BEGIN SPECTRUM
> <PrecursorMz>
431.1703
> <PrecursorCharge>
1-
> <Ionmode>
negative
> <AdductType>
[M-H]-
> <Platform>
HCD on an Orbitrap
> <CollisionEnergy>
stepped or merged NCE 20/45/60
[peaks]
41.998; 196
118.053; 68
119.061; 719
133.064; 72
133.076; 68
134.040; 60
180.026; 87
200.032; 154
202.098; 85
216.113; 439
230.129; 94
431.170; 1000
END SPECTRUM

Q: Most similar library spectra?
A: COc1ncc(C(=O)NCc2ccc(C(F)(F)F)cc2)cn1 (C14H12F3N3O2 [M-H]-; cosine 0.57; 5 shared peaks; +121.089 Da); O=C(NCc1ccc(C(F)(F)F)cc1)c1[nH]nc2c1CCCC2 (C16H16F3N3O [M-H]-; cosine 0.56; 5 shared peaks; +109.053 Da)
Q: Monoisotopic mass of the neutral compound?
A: 432.1773
Q: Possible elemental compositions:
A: C17H29N4O7P (+0.4 ppm), C22H23F3N4O2 (+0.6 ppm), C20H20N10O2 (+1.2 ppm), C11H29ClN10O4S (-1.6 ppm), C18H25N8O3P (-2.7 ppm); 87 CHNOPSFCl formulas within 5 ppm
Q: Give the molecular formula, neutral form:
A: C22H23F3N4O2
Q: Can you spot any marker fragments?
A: 41.998 = cyanate
Q: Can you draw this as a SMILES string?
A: Cc1cc(-c2nnc(C3CCC3)o2)c(C)n1CC(=O)NCc1ccccc1C(F)(F)F
